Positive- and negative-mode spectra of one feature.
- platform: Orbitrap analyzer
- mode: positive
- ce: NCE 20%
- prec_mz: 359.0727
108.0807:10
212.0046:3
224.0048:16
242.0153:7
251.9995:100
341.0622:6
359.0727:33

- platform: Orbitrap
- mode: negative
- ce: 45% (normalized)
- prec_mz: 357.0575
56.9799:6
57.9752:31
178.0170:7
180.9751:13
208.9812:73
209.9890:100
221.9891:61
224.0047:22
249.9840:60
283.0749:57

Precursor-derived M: 358.0654 from 359.0727 as [M+H]+, 358.0648 from 357.0575 as [M-H]-.
FORMULA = C17H15ClN4OS
FRAGMENTS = from the [M+H]+ precursor, 341.0622 C17H14ClN4S+, 251.9995 C10H7ClN3OS+, 224.0048 C9H7ClN3S+, 108.0807 C7H10N+
SMILES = Cc1ccccc1NC(=O)CSc1n[nH]c(-c2ccc(Cl)cc2)n1
